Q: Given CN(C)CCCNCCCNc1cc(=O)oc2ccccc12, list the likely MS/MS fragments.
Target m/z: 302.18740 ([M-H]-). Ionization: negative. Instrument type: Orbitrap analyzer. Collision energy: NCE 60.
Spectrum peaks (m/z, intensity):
{52.01894, 26} [C3H2N-]
{93.03438, 26}
{117.03452, 100} [C8H5O-]
{118.02972, 55}
{119.05018, 26} [C8H7O-]
{154.13493, 55}
{160.04026, 22} [C9H6NO2-]
{173.04826, 27} [C10H7NO2-]
